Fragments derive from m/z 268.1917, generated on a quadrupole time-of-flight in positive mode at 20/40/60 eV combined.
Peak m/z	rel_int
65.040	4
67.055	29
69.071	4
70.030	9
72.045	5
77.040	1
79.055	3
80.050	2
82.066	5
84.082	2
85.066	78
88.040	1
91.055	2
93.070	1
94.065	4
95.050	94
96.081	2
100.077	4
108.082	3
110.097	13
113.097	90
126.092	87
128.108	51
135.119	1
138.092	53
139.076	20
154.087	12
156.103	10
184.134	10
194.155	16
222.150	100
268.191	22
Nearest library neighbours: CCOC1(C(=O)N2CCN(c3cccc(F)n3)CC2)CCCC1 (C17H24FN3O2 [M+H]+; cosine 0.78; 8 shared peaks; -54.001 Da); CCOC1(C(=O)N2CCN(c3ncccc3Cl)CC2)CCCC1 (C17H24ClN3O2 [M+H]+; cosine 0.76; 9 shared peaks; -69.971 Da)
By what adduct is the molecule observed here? [M+H]+
Provide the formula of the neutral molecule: C15H25NO3
Which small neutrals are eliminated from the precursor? C2H6O (ethanol) to 222.150
Anyone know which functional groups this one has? amide
Candidate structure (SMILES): CCOC1(C(=O)N2CCOCC3(CC3)C2)CCCC1
